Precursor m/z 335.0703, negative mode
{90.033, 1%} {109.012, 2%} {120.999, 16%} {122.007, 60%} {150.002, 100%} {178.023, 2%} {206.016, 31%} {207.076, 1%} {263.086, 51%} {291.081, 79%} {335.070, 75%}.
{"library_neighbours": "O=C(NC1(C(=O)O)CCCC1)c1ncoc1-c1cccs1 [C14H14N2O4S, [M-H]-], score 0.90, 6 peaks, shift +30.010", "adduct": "[M-H]-", "neutral_mass": "336.0780", "formula": "C15H16N2O5S", "fragments": "291.081 C14H15N2O3S-, 263.086 C13H15N2O2S-, 206.016 C9H6N2O2S-, 150.002 C7H4NOS-, 122.007 C6H4NS-", "neutral_losses": "CO2 (carbon dioxide) to 291.081", "smiles": "O=C(O)CN(C(=O)c1ncoc1-c1cccs1)C1CCOCC1", "name": "2-[N-(oxan-4-yl)-1-[5-(thiophen-2-yl)-1,3-oxazol-4-yl]formamido]acetic acid", "instrument": "Bruker timsTOF Pro 2", "collision_energy": "20/40/60 eV combined", "ccs": "188.2"}
